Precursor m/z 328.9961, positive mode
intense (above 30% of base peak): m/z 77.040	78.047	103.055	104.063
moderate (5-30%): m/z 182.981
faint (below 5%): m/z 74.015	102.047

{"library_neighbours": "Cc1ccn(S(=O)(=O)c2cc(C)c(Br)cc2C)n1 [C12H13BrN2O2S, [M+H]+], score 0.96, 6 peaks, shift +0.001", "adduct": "[M+H]+", "formula": "C12H13BrN2O2S", "fragments": "182.981 C8H8Br+; 104.063 C8H8+; 103.055 C8H7+; 102.047 C8H6+; 77.040 C6H5+", "smiles": "Cc1ccn(S(=O)(=O)c2cc(Br)c(C)cc2C)n1", "instrument": "Bruker timsTOF Pro 2", "collision_energy": "60 eV", "ccs": "162.1"}
